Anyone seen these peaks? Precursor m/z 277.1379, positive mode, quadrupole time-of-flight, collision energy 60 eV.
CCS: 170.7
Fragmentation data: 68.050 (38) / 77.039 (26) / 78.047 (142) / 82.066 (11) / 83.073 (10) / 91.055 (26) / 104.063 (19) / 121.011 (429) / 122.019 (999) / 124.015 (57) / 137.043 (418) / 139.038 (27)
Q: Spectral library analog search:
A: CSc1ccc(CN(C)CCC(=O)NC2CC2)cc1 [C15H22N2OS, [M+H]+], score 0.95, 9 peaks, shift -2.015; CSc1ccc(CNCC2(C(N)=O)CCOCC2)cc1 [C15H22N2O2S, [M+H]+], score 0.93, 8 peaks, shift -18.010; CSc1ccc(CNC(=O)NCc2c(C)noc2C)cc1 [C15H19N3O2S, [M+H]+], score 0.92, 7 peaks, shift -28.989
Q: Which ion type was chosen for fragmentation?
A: [M+H-H2O]+
Q: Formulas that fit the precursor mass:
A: C23H18 (+1.1 ppm), C10H17F3N6O (-1.4 ppm), C13H16F2N6 (+2.5 ppm), C15H22N2O2S (+3.4 ppm), C12H18N6O3 (-9.7 ppm); 25 CHNOPSFCl formulas within 10 ppm
Q: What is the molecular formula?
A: C15H22N2O2S
Q: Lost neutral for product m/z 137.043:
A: C7H12N2O
Q: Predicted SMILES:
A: CSc1ccc(CNC(=O)N(C)CC(O)C2CC2)cc1
